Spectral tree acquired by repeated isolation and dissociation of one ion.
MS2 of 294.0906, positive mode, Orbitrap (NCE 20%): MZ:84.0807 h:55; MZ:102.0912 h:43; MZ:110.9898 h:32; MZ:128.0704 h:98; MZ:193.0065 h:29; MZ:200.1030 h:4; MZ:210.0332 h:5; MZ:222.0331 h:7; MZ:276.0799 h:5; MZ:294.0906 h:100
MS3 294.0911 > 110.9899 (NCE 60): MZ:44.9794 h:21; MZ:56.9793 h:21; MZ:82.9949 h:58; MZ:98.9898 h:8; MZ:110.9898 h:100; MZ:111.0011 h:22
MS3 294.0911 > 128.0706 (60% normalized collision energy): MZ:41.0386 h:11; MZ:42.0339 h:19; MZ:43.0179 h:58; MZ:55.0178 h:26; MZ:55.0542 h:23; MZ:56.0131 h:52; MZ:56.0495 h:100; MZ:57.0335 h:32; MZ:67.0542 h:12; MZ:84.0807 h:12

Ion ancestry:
C13H16N3O3S+ -(C7H6N2OS)-> C6H10NO2+
adduct	[M+H]+
formula	C13H15N3O3S
smiles	O=C(Nc1cc(-c2cccs2)on1)N1CCC(O)CC1
